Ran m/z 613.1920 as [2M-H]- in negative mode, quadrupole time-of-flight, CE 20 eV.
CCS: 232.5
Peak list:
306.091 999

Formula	C14H17N3O3S
Smiles	O=C(Cc1cn2ccsc2n1)NC1(C(=O)O)CCCCC1
Name	1-(2-{imidazo[2,1-b][1,3]thiazol-6-yl}acetamido)cyclohexane-1-carboxylic acid
